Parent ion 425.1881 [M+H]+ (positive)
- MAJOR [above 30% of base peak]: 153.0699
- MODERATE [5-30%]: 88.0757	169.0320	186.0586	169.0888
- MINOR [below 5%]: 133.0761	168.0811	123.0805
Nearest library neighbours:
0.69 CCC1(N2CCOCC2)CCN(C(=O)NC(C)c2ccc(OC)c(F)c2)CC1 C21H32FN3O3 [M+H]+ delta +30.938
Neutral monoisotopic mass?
424.1821
Give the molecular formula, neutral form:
C24H28N2O3S
MS2 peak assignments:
186.0586 C8H12NO2S+; 169.0320 C8H9O2S+; 153.0699 C12H9+; 88.0757 C4H10NO+
Groups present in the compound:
tertiary amine, sulfonamide, benzene ring, morpholine
What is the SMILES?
Cc1ccc(S(=O)(=O)NCC(c2cccc3ccccc23)N2CCOCC2)cc1C
Which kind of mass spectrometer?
Orbitrap ID-X
Which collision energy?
NCE 30%
